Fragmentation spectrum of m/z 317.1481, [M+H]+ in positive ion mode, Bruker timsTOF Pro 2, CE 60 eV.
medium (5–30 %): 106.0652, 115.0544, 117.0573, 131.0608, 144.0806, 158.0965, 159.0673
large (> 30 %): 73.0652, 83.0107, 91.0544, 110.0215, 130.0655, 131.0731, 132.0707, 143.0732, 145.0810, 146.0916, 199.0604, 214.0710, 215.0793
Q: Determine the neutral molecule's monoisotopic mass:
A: 316.1399
Q: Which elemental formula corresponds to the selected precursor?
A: C15H20F3N2O2+
Q: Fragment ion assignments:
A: 214.0710 C10H9F3N2+; 199.0604 C10H8F3N+; 143.0732 C10H9N+; 131.0731 C9H9N+; 130.0655 C9H8N+
Q: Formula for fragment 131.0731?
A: C9H9N+
Q: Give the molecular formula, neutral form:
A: C15H19F3N2O2
Q: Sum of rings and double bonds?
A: 6
Q: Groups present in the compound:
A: amide; methoxy; tertiary amine; benzene ring; trifluoromethyl
Q: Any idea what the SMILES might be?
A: COC(C)(C)C(=O)Nc1cccc2c1CN(CC(F)(F)F)C2
